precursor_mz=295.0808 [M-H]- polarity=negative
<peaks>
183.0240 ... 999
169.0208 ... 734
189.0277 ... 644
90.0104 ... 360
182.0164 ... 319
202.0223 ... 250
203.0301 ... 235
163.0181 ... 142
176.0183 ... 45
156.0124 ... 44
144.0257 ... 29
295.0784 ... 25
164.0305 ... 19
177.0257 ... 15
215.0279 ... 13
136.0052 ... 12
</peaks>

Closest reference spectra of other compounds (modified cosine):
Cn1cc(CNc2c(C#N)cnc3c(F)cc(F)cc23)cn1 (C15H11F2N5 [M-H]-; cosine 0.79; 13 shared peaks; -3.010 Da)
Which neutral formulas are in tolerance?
C9H16F4O6 (-0.8 ppm), C16H10F2N4 (+2.4 ppm), C18H16O2S (+3.3 ppm), C12H18F2O4S (-4.4 ppm); 44 CHNOPSFCl formulas within 10 ppm
What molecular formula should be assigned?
C16H10F2N4
Major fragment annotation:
189.0277 C10H3F2N2-; 182.0164 C10HFN3-; 169.0208 C10H2FN2-
Canonical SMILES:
N#Cc1cnc2c(F)cc(F)cc2c1NCc1cccnc1
MS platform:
Bruker timsTOF Pro 2
Collision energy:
40 eV
CCS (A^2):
163.3
